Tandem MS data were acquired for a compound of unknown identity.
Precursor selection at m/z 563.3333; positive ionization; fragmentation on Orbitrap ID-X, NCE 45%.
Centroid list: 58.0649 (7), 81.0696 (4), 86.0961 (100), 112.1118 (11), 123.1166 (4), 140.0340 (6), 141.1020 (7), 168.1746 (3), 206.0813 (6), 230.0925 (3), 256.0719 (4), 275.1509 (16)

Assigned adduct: [M+H]+. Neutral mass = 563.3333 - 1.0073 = 562.3260 Da.
Mass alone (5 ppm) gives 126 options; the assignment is C31H42N6O4, error -1.3 ppm, RDBE 14.
Major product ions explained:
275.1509 C14H19N4O2+, loss of C17H24N2O2
141.1020 C7H13N2O+, loss of C24H30N4O3
123.1166 C9H15+, loss of C22H28N6O4
112.1118 C7H14N+, loss of C24H29N5O4
86.0961 C5H12N+, loss of C26H31N5O4
81.0696 C6H9+, loss of C25H34N6O4
58.0649 C3H8N+, loss of C28H35N5O4
The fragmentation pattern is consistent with CCN1C(C)(C)CC(Oc2ccc(C(=O)Nc3ccc(NC(=O)Nc4cc(C(C)(C)C)on4)cc3)nc2)CC1(C)C, formula C31H42N6O4.
